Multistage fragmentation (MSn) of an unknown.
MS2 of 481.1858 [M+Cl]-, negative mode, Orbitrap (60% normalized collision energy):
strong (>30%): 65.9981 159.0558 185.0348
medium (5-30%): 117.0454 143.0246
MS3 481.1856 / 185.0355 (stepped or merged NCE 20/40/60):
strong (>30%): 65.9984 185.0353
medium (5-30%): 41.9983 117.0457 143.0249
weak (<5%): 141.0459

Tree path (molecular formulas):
C22H30ClN4O6-, minus C12H25ClN2O4 gives C10H5N2O2-
FORMULA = C22H30N4O6
SMILES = CC(C)(C)OC(=O)Nc1ccc(-c2cc(C(=O)NCCCCCCC(=O)NO)no2)cc1
